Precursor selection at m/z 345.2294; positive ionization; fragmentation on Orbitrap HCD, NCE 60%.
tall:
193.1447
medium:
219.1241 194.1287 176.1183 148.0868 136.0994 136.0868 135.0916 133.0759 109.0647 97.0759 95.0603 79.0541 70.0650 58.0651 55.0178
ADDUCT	[M+H]+
NEUTRAL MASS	344.2212
PRECURSOR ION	C19H29N4O2+
FORMULA	C19H28N4O2
RDBE	8
SMILES	CN1CCN(c2ccnc(NC(=O)C3CC3C3CCOCC3)c2)CC1
